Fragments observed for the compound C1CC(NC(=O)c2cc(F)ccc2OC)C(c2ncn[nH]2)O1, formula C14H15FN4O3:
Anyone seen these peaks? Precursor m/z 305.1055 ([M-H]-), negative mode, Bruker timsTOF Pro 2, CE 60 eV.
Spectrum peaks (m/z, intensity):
75.0242: 12%, 82.0415: 27%, 91.0193: 28%,
93.0198: 20%, 94.0409: 23%, 95.0304: 100%,
96.0201: 63%, 106.0414: 92%, 107.0366: 9%,
108.0562: 32%, 111.0249: 98%, 133.0534: 5%,
136.0204: 24%, 136.0515: 13%, 149.0460: 10%,
179.0577: 16%
CCS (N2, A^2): 177.1
